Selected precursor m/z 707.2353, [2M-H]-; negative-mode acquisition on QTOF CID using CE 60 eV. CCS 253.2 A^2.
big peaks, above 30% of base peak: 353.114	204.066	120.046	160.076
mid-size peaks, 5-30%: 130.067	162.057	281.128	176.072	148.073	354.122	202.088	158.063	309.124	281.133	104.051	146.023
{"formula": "C19H18N2O5", "smiles": "CC1Oc2ccccc2N(CC(=O)NCc2cccc(C(=O)O)c2)C1=O"}
